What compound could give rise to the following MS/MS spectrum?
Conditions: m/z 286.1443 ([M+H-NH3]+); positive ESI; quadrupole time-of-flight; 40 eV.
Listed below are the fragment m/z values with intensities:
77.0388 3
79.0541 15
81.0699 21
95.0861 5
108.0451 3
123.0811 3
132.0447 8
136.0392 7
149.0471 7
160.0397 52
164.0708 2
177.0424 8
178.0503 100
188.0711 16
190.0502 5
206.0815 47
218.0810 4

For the [M+H-NH3]+ case the neutral comes to 286.1443 + 16.0193 = 302.1636 Da.
Within 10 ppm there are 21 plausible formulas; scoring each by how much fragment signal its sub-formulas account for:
C12H25F3N2OS -1.3 ppm, 58%
C8H24FN6O3P +1.4 ppm, 84%
C17H22N2O3 +1.8 ppm, 98%
C15H24F2N2S +2.5 ppm, 66%
Given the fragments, C17H22N2O3 is the most plausible formula (+1.8 ppm; RDBE 8).
MS2 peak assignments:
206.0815 C11H12NO3+, loss of C6H8
188.0711 C11H10NO2+, loss of C6H10O
178.0503 C9H8NO3+, loss of C8H12
177.0424 C9H7NO3+, loss of C8H13
160.0397 C9H6NO2+, loss of C8H14O
81.0699 C6H9+, loss of C11H11NO3
79.0541 C6H7+, loss of C11H13NO3
Structural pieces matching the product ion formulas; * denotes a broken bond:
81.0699 *CC1(*)CCCC1
79.0541 *CC1(*)CCCC1
Note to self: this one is CCOc1ccc(NC(=O)C2CC23CCCC3)c(C(N)=O)c1, C17H22N2O3.
